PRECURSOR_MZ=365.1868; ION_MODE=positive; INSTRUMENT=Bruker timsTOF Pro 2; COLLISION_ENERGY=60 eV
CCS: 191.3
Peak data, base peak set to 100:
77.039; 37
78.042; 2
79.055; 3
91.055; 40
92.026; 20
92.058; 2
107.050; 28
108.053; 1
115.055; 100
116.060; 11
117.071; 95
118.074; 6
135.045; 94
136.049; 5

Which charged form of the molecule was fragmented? [M+H]+
Which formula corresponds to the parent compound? C22H24N2O3
Proposed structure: COc1ccc(C(=O)N2CCN(C(=O)C3(c4ccccc4)CC3)CC2)cc1
